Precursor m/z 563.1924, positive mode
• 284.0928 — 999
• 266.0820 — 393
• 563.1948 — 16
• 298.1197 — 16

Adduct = [M+H]+
Formula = C32H26N4O6
Rdbe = 22
Groups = amide; ketone; methoxy; benzene ring; pyridine
Smiles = COc1cc2nccc(Oc3ccc(NC(=O)c4cc5c(n(-c6ccccc6)c4=O)CCCC5=O)nc3)c2cc1OC
Instrument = Orbitrap ID-X
Collision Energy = NCE 45%
